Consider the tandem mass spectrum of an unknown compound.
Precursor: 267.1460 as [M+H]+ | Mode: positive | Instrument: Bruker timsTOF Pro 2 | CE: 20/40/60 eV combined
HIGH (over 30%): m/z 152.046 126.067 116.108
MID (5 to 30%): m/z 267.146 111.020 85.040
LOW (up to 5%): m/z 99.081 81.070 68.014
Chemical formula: C12H18N4O3. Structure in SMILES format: COc1cc(NC(=O)NCC2(C)CCOC2)ncn1. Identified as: 1-(6-methoxypyrimidin-4-yl)-3-[(3-methyloxolan-3-yl)methyl]urea.
